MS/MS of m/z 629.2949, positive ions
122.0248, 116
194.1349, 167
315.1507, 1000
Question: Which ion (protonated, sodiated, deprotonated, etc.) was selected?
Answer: [2M+H]+
Question: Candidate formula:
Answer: C18H19FN2O2
Question: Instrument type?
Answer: Bruker timsTOF Pro 2
Question: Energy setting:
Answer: stepped 20/40/60 eV
Question: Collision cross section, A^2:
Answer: 293.8
